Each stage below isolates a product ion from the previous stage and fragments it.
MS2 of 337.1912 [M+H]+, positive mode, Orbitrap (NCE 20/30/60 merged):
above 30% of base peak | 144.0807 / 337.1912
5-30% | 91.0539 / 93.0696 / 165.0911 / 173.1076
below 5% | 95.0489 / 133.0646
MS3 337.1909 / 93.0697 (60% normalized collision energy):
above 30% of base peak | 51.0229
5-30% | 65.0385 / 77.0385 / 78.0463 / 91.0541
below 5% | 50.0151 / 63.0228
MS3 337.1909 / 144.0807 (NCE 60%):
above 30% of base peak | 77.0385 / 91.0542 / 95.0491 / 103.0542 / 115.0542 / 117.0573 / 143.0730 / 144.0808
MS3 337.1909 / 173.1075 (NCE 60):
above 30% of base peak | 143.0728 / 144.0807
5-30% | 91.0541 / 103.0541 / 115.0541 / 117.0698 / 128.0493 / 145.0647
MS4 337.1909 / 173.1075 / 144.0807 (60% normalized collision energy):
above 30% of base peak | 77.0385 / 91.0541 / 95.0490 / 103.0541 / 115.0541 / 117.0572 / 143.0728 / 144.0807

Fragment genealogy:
C21H25N2O2+, minus C14H16N2O2 gives C7H9+
C21H25N2O2+, minus C11H15NO2 gives C10H10N+
What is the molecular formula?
C21H24N2O2
Which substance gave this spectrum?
Catharanthine
Candidate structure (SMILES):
COC(=O)C12CC3C=C(CC)C1N(CCc1c2[nH]c2ccccc12)C3
Most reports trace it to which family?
Apocynaceae
